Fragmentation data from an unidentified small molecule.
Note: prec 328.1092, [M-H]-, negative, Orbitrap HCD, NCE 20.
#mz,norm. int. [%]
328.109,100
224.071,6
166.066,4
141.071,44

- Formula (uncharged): C20H15N3O2
- Which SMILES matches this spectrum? O=C(Cc1cccc2ccccc12)Nc1cc(-c2ccccn2)no1
- Common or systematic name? 2-(NAPHTHALEN-1-YL)-N-[3-(PYRIDIN-2-YL)-1,2-OXAZOL-5-YL]ACETAMIDE
